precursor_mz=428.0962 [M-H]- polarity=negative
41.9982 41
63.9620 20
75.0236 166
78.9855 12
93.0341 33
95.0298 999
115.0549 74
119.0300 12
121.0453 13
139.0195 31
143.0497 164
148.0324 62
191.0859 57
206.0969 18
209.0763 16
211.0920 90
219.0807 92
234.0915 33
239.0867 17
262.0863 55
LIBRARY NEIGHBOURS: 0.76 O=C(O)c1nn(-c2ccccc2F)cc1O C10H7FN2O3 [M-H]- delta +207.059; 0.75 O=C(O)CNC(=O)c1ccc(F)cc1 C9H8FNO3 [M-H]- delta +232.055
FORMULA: C22H20FNO5S
FRAGMENTS: 219.0807 C16H11O-; 211.0920 C15H12F-; 143.0497 C10H7O-; 95.0298 C6H4F-; 75.0236 C6H3-
SMILES: Cc1ccc(C(O)=C2C(=O)C(=O)N(C3CCS(=O)(=O)C3)C2c2ccccc2F)cc1
INSTRUMENT: Orbitrap ID-X
COLLISION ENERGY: NCE 60%
